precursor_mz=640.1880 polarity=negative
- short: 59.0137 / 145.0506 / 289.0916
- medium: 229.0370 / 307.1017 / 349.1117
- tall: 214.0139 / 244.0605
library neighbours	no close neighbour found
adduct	[M+HCOO]-
neutral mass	595.1901
formula	C27H33NO14
fragments	289.0916 C12H17O8-; 244.0605 C13H10NO4-; 59.0137 C2H3O2-
class	Carbohydrates and carbohydrate conjugates
smiles	COc1c2ccoc2nc2c(OC)c(OC3OC(C)C(O)C(OC4OC(CO)C(O)C(O)C4O)C3OC(C)=O)ccc12
name	Haplosidine
main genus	Haplophyllum
instrument	Orbitrap ID-X
collision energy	merged NCE 15/20/60
